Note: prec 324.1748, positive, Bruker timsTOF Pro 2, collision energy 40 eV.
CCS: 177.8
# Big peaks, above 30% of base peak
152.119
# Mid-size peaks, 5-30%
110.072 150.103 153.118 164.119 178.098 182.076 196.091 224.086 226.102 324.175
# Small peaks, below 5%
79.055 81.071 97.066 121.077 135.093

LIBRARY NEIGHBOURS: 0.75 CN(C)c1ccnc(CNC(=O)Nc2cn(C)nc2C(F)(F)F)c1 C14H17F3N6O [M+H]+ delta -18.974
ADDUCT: [M+H]+
NEUTRAL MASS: 323.1667
FORMULA: C16H25N3O2S
FRAGMENTS: 226.102 C10H16N3OS+, 182.076 C8H12N3S+, 178.098 C9H12N3O+, 164.119 C9H14N3+, 152.119 C8H14N3+
SMILES: C1CCC(CSCC(=O)Nc2c3c(nn2C)CCCC3)OC1
